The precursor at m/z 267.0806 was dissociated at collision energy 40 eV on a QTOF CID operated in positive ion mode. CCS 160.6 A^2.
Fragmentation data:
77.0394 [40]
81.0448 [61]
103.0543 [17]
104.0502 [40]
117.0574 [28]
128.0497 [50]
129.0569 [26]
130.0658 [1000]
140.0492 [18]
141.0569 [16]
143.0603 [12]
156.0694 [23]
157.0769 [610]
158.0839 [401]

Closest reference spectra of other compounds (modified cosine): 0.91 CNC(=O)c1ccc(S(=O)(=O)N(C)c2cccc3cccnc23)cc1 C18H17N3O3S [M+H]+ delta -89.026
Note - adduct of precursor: [M+H]+
State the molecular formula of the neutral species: C12H14N2O3S
Fragmentation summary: 158.0839 C10H10N2+; 157.0769 C10H9N2+; 128.0497 C9H6N+; 81.0448 C4H5N2+; 77.0394 C6H5+
What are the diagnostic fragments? 77.0394 = phenyl
Structure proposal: O=S(=O)(CCO)Cc1cnn(-c2ccccc2)c1
Compound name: 2-[(1-phenyl-1H-pyrazol-4-yl)methanesulfonyl]ethan-1-ol
